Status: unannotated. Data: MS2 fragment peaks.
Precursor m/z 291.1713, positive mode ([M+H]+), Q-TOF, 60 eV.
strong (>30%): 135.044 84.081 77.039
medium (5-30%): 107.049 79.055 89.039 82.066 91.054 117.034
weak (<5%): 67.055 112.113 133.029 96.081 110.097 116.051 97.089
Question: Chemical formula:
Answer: C16H22N2O3
Question: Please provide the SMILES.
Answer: CN(C)CC1(NC(=O)Cc2cccc(C(=O)O)c2)CCC1
Question: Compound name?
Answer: 3-[({1-[(dimethylamino)methyl]cyclobutyl}carbamoyl)methyl]benzoic acid
